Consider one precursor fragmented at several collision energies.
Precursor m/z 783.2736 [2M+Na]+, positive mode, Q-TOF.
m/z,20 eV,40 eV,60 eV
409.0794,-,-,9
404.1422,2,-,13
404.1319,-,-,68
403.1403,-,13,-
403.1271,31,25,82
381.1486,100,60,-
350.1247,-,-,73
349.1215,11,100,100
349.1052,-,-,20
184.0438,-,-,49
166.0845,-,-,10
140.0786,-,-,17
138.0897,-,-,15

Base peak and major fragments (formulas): 349.1215 C17H21N2O4S+, 184.0438 C8H10NO2S+, 138.0897 C6H13NNaO+. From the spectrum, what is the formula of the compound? C18H24N2O5S. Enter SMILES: COC(=O)C1C2CCC(C2)C1NC(=O)C(C)NS(=O)(=O)c1ccccc1.
